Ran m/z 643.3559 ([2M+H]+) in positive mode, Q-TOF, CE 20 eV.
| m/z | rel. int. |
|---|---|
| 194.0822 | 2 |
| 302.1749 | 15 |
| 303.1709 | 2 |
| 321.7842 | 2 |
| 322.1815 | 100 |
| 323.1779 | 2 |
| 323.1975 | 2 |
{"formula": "C18H24FNO3", "fragments": "322.1815 C18H25FNO3+; 302.1749 C18H24NO3+", "groups": "carboxylic acid, amide, benzene ring", "smiles": "CC(NC(=O)CCc1ccc(C(=O)O)cc1)C1CCC(F)CC1", "name": "4-(2-{[1-(4-fluorocyclohexyl)ethyl]carbamoyl}ethyl)benzoic acid"}
